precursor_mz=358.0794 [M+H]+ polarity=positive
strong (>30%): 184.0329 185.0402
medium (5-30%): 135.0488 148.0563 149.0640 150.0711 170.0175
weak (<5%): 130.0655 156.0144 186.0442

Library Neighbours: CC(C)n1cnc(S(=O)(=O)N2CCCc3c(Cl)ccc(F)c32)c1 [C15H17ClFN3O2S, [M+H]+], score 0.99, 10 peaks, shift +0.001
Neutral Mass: 357.0714
Formula: C15H17ClFN3O2S
Fragments: 184.0329 C9H8ClFN+; 148.0563 C9H7FN+
Smiles: CC(C)n1cnc(S(=O)(=O)N2CCCc3cc(Cl)cc(F)c32)c1
Instrument: Bruker timsTOF Pro 2
Collision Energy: 60 eV
Ccs: 180.2
